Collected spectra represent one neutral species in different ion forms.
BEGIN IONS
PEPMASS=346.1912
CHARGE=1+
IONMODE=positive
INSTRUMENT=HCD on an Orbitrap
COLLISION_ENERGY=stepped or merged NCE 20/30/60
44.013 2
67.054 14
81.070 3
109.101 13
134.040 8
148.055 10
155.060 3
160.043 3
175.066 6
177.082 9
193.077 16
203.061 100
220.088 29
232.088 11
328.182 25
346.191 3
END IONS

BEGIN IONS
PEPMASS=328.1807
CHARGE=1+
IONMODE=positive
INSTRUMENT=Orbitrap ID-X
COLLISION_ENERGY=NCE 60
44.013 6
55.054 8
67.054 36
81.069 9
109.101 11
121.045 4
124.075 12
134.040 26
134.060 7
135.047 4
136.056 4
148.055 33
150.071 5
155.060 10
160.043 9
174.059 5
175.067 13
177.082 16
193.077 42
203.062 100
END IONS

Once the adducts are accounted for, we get 345.1839 from 346.1912 as [M+H]+; 345.1840 from 328.1807 as [M+H-H2O]+.
FORMULA	C19H24FN3O2
FRAGMENTS	from the [M+H]+ precursor, 328.182 C19H23FN3O+, 220.088 C11H11FN3O+, 203.061 C11H8FN2O+, 109.101 C8H13+, 67.054 C5H7+
SMILES	Cn1cc(-c2ccc(F)c(C(=O)NCC3(C)CCCCC3O)c2)cn1
